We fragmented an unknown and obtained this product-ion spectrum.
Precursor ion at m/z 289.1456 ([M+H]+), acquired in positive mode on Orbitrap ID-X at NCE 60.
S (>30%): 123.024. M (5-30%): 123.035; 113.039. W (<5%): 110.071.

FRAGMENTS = 123.024 C7H4FO+
FORMULA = C15H17FN4O
RDBE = 9
GROUPS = amide; aniline nitrogen; benzene ring; piperazine; imidazole; aryl fluoride
SMILES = O=C(c1ccc(F)cc1)N1CCN(c2nccn2C)CC1
